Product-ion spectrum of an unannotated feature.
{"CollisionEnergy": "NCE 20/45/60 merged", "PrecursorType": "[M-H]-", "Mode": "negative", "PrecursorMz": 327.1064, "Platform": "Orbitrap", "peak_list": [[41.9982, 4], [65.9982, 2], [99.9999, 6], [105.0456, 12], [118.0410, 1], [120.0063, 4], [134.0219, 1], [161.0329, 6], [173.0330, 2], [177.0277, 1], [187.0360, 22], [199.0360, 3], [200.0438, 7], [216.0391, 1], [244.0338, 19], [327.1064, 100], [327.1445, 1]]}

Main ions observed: 161.0329 C6H4F3N2-; 105.0456 C6H5N2-; 41.9982 CNO-. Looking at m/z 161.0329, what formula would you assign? C6H4F3N2-. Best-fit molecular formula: C14H15F3N4O2. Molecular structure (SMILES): Cc1nc(C(=O)Nc2cc(C(C)(C)C)no2)cc(C(F)(F)F)n1.
